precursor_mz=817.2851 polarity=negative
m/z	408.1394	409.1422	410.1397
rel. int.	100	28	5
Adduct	[2M-H]-
Neutral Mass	409.1460
Formula	C22H23N3O3S
Rdbe	13
Instrument	Bruker timsTOF Pro 2
Collision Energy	40 eV
Ccs	277.8
